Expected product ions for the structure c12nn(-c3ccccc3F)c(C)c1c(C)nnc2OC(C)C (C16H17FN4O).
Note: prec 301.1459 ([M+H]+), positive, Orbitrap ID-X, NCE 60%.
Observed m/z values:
136.055 55
162.071 5
182.084 5
187.067 6
189.082 8
203.061 11
209.095 6
216.093 9
228.057 8 C12H7FN3O+
230.073 5
232.088 4
259.099 100 C13H12FN4O+
